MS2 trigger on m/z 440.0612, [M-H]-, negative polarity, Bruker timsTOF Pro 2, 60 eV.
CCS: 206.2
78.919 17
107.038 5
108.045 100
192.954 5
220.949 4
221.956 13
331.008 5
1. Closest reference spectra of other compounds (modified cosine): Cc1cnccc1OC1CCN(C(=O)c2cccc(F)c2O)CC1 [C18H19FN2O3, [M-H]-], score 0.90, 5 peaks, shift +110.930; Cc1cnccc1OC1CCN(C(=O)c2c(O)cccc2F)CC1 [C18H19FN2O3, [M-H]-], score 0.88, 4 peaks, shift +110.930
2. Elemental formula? C21H20BrN3O3
3. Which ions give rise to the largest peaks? 331.008 C15H12BrN2O2-, 221.956 C9H5BrNO-, 220.949 C9H4BrNO-, 192.954 C8H4BrN-, 108.045 C6H6NO-, 107.038 C6H5NO-, 78.919 Br-
4. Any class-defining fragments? 78.919 = bromide
5. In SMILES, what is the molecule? c1cc(C)cnc1OC1CCN(C(=O)c2c(O)cnc3c(Br)cccc23)CC1
